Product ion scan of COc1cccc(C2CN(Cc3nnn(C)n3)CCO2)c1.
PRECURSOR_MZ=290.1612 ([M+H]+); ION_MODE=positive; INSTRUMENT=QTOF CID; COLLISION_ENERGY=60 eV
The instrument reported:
# Peak m/z	I(rel)	assignment
91.055	100	C7H7+
130.066	94	C9H8N+
131.074	94	C9H9N+
134.066	89
146.061	87	C9H8NO+
160.077	82	C10H10NO+
121.066	81	C8H9O+
118.066	79	C8H8N+
147.068	74	C7H7N4+
98.072	69
103.055	55	C8H7+
117.059	46	C8H7N+
119.073	41	C8H9N+
115.055	38	C9H7+
145.057	36
133.061	35
